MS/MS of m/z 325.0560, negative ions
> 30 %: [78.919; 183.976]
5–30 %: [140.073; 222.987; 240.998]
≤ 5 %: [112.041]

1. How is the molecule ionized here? [M-H]-
2. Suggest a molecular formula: C14H19BrN2O2
3. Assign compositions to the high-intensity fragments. 240.998 C9H10BrN2O-; 222.987 C9H8BrN2-; 183.976 C7H7BrN-; 140.073 C7H10NO2-; 78.919 Br-
4. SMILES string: O=C(NCC(=O)Nc1ccc(Br)cc1C)C(C)CC
5. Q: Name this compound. N-{[(4-bromo-2-methylphenyl)carbamoyl]methyl}-2-methylbutanamide
6. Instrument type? Bruker timsTOF Pro 2
7. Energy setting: 40 eV
8. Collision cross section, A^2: 173.9
